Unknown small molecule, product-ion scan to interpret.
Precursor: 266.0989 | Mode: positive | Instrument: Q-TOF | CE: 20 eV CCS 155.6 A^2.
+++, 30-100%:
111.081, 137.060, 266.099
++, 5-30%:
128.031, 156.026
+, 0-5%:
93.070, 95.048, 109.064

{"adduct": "[M+H]+", "formula": "C14H13F2NO2", "groups": "amide, benzene ring, furan, aryl fluoride", "smiles": "Cc1oc(C)c(C(=O)Nc2ccc(F)cc2F)c1C"}
